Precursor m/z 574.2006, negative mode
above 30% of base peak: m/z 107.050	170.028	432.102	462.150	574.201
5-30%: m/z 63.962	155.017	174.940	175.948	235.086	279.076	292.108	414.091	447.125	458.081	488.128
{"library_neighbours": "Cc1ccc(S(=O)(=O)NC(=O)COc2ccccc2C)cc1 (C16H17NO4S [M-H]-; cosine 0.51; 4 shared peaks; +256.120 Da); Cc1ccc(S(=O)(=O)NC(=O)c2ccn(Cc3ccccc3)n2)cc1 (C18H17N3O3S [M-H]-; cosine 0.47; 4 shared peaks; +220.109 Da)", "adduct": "[M-H]-", "neutral_mass": "575.2090", "candidate_formulas": "C29H38ClF4NS2 (+1.5 ppm), C31H33N3O6S (-2.0 ppm), C17H34ClN9O11 (+2.2 ppm), C26H30F5N3O6 (+4.2 ppm), C29H38NO7PS (-4.8 ppm); 273 CHNOPSFCl formulas within 5 ppm", "formula": "C31H33N3O6S", "class": "Benzene and substituted derivatives / Benzenesulfonamides", "smiles": "COc1cc(C(=O)NS(=O)(=O)c2ccccc2C)ccc1Cc1cn(C)c2ccc(NC(=O)OC3CCCC3)cc12", "name": "zafirlukast", "instrument": "Orbitrap ID-X", "collision_energy": "stepped or merged NCE 20/45/60"}
